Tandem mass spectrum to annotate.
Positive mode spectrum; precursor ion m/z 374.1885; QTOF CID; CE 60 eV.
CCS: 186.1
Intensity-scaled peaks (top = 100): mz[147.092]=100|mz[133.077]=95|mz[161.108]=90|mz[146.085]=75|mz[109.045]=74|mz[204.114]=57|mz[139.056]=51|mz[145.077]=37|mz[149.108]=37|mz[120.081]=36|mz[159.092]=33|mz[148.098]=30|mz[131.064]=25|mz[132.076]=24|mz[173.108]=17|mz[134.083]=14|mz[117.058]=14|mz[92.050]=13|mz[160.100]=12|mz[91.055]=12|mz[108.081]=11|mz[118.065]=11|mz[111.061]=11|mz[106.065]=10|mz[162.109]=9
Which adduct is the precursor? [M+H]+. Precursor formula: C20H25FN3O3+. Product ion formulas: 149.108 C9H13N2+; 139.056 C8H8FO+; 109.045 C7H6F+. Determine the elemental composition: C20H24FN3O3. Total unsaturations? 10. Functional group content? amide, methoxy, benzene ring, imidazole, aryl fluoride. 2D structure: COc1ccc(F)cc1CC(=O)N1CCc2c(ncn2C)C12CCOCC2.
